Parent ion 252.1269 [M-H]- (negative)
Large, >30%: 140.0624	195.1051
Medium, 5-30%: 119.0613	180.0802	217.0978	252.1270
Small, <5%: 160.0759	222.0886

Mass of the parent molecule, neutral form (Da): 253.1339
Which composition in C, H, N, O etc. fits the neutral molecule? C11H16FN5O
Note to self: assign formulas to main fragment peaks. 217.0978 C10H11N5O-; 195.1051 C9H12FN4-; 140.0624 C6H7FN3-; 119.0613 C7H7N2-
How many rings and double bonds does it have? 6
What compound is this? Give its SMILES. CCc1ncnc(N2CC(NC(=O)NC)C2)c1F
MS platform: Bruker timsTOF Pro 2
Energy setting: 20 eV
Collision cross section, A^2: 160.5
